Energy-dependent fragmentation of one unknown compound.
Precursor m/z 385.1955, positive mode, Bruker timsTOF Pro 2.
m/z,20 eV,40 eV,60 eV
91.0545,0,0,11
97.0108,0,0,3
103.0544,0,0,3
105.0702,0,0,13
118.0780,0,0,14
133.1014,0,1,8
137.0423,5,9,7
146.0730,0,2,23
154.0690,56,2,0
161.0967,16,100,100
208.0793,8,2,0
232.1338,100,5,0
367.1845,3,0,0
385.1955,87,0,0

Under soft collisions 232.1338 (C14H18NO2+) leads; under hard collisions 161.0967 (C11H13O+) leads.
1. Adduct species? [M+H]+
2. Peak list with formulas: 232.1338 C14H18NO2+; 161.0967 C11H13O+; 154.0690 C8H12NS+; 146.0730 C10H10O+; 118.0780 C9H10+
3. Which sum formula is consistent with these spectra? C22H28N2O2S
4. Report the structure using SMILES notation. CC(C)(C)c1ccc(C(=O)NCCC(=O)N2CCCC2c2cccs2)cc1
5. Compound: 4-tert-butyl-N-{3-oxo-3-[2-(thiophen-2-yl)pyrrolidin-1-yl]propyl}benzamide
